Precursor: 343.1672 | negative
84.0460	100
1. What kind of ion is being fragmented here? [M-H]-
2. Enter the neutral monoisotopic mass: 344.1736
3. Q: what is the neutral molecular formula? C19H24N2O4
4. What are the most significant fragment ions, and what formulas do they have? 84.0460 C4H6NO-
5. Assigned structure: C1CCCC(NC(=O)c2ccc(CN3CCCC3=O)cc2)(C(=O)O)C1
6. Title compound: 1-{4-[(2-oxopyrrolidin-1-yl)methyl]benzamido}cyclohexane-1-carboxylic acid
7. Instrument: Bruker timsTOF Pro 2
8. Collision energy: 60 eV
9. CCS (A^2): 197.1
